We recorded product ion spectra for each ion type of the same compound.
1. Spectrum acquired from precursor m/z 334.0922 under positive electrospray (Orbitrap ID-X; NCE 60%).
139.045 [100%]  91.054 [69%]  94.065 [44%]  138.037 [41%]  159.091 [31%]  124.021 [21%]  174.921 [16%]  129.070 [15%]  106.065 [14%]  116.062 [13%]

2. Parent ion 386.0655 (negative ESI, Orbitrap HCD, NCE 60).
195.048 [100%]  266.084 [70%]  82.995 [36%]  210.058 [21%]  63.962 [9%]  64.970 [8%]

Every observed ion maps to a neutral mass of 351.0955 from 334.0922 as [M+H-H2O]+, 351.0961 from 386.0655 as [M+Cl]-.
Suggest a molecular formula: C17H21NO3S2
Formula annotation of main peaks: from the [M+Cl]- precursor, 266.084 C13H16NO3S-, 82.995 C4H3S-, 64.970 HO2S-, 63.962 O2S-
What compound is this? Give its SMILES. CC(O)(CNS(=O)(=O)c1ccc2c(c1)CCCC2)c1cccs1
